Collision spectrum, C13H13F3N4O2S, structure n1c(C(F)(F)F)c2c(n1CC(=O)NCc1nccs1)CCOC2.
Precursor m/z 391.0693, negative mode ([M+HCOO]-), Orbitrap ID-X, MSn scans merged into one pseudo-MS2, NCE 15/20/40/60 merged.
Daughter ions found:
44.9977 3
50.0032 3
68.9953 7
83.9909 12
135.0359 5
138.9966 4
155.0420 16
161.0328 24
173.0325 7
175.0483 10
191.0433 13
345.0636 100
